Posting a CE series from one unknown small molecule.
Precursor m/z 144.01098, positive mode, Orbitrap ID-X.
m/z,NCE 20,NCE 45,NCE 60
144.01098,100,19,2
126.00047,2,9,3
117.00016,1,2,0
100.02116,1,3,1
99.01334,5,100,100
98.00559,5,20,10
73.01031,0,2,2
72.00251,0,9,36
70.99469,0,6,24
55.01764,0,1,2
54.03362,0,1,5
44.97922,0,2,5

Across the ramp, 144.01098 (C5H6NO2S+) is the base peak at the low end and 99.01334 (C4H5NS+) at the high end.
- Anyone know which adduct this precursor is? [M+H]+
- Formula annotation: C5H5NO2S
- Give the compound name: 2-(Thiazol-5-yl)acetic acid
- What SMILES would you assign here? O=C(O)Cc1cncs1
